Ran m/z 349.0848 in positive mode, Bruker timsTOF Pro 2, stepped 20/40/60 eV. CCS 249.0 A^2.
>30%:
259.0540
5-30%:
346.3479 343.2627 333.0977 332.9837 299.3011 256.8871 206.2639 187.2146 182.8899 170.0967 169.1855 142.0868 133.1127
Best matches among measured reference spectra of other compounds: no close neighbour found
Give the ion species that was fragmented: [M+H]+
Formula: C16H16N2O5S
Assign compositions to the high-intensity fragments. 259.0540 C13H11N2O2S+
Translate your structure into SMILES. CN(CCC(=O)O)C(=O)c1csc(-c2ccc3c(c2)OCCO3)n1
Identify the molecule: 3-{1-[2-(2,3-dihydro-1,4-benzodioxin-6-yl)-1,3-thiazol-4-yl]-N-methylformamido}propanoic acid
